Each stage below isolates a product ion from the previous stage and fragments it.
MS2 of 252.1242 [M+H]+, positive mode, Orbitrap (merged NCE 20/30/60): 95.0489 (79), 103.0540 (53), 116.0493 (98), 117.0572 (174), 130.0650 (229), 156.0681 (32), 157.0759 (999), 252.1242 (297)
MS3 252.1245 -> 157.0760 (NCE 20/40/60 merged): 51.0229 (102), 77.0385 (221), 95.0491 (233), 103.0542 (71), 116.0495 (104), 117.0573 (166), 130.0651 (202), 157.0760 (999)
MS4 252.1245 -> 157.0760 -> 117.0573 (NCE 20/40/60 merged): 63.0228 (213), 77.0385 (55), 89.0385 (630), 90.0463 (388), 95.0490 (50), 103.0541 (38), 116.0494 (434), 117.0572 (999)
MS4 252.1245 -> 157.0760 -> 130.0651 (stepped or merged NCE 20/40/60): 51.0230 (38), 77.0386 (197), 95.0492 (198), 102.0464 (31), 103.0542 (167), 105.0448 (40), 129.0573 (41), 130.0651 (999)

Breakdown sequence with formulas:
C14H14N5+ -(C4H5N3)-> C10H9N2+ -(C2H2N)-> C8H7N+
C14H14N5+ -(C4H5N3)-> C10H9N2+ -(CHN)-> C9H8N+
Formula	C14H13N5
Smiles	c1ccc(-n2ccc(CNc3cnccn3)n2)cc1
